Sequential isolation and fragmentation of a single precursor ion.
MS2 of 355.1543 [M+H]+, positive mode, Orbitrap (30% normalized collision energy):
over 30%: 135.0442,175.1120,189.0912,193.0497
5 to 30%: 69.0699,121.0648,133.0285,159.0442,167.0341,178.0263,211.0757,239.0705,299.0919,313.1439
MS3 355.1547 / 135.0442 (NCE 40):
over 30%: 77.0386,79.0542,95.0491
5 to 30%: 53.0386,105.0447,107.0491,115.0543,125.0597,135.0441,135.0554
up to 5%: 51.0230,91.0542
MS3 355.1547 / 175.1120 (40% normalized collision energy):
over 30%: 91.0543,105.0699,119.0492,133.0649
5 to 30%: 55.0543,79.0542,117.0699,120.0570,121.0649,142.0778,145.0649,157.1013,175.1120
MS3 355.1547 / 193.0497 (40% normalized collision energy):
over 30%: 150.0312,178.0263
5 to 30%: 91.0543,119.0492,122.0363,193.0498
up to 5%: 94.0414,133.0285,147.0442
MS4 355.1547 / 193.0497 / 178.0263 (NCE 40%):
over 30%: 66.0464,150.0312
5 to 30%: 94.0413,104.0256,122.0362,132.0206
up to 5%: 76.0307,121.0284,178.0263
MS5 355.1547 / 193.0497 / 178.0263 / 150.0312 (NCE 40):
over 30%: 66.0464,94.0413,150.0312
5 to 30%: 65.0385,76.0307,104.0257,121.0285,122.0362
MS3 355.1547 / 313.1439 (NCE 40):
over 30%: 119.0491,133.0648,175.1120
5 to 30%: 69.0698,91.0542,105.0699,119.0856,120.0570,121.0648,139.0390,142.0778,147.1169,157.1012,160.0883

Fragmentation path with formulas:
C21H23O5+, minus C13H16O3 gives C8H7O2+
C21H23O5+, minus C9H8O4 gives C12H15O+
C21H23O5+, minus C11H14O gives C10H9O4+, minus CH3 gives C9H6O4+, minus CO gives C8H6O3+
C21H23O5+, minus C2H2O gives C19H21O4+
Formula: C21H22O5
Smiles: COc1c(C=CC(=O)c2ccc(O)c(CC=C(C)C)c2)ccc(O)c1O
Name: Licochalcone D
